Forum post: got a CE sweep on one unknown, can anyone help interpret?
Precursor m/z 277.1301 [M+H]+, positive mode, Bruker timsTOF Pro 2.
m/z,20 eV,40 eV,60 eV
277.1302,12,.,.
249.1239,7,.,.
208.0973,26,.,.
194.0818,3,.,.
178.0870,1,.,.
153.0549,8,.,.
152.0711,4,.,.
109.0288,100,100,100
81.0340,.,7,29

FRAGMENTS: 208.0973 C11H14NO3+; 109.0288 C6H5O2+; 81.0340 C5H5O+
FORMULA: C13H16N4O3
SMILES: Cc1cc(C(=O)N2CCOC(Cn3ccnn3)C2)co1
